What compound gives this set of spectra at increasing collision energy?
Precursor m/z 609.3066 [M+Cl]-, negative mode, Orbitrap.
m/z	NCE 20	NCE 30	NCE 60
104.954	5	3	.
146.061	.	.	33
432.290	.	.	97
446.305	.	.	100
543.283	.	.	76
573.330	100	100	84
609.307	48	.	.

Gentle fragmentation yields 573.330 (C33H44F3N2O3-) as the main ion, while stronger fragmentation makes 446.305 (C28H39F3N-) the main ion.
Q: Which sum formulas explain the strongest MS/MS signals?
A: 573.330 C33H44F3N2O3-, 543.283 C31H38F3N2O3-, 446.305 C28H39F3N-, 432.290 C29H38NO2-, 146.061 C9H8NO-
Q: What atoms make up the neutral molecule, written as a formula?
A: C33H45F3N2O3
Q: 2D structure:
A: CC1(C)CCC2(C(=O)NCC(F)(F)F)CCC3(C)C(C(=O)CC4C5(C)C=C(C#N)C(=O)C(C)(C)C5CCC43C)C2C1
Q: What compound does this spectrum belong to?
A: CDDO-dhTFEA
